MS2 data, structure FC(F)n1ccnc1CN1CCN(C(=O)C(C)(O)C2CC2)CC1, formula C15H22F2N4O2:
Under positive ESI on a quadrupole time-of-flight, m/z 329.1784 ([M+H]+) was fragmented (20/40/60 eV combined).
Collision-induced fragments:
81.046 | 5; 85.065 | 11; 95.050 | 4; 99.092 | 35; 131.042 | 14; 138.092 | 4; 193.135 | 71; 211.145 | 100; 217.127 | 19; 243.106 | 8; 311.168 | 74; 329.180 | 25.
